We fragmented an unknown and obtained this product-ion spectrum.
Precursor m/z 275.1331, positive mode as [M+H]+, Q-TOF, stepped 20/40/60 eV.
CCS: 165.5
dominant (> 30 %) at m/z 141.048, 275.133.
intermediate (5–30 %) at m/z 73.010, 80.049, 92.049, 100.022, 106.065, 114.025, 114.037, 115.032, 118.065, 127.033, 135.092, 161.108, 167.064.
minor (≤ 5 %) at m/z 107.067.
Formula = C14H18N4S
Smiles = Cc1csc(N2CCN(Cc3ccccn3)CC2)n1
